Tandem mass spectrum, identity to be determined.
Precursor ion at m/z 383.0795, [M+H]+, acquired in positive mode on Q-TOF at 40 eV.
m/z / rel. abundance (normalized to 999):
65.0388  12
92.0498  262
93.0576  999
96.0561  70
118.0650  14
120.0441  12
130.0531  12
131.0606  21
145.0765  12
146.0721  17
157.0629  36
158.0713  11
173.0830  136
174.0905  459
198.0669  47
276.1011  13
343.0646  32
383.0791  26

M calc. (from [M+H]+): 383.0795 - 1.0073 = 382.0722 Da
Within 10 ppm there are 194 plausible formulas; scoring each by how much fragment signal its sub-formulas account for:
C13H14F4N4O3S -0.1 ppm, 100%
C20H15ClN2O4 +0.5 ppm, 100%
C9H13F3N10S2 +1.1 ppm, 100%
C16H13F3N4O2S +2.9 ppm, 100%
Coverage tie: C16H13F3N4O2S and C20H15ClN2O4. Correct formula C16H13F3N4O2S, mass error +2.9 ppm, RDBE 11.
Assign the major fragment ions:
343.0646 C16H12FN4O2S+, loss of F2H2
96.0561 C4H6N3+, loss of C12H8F3NO2S
92.0498 C6H6N+, loss of C10H8F3N3O2S
Substructure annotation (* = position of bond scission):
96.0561 *Cn1ccc(N*)n1
92.0498 *Cc1ccccn1
Verdict: N-{1-[(pyridin-2-yl)methyl]-1H-pyrazol-3-yl}-2-(trifluoromethyl)benzene-1-sulfonamide, formula C16H13F3N4O2S, SMILES n1c(NS(=O)(=O)c2ccccc2C(F)(F)F)ccn1Cc1ccccn1.
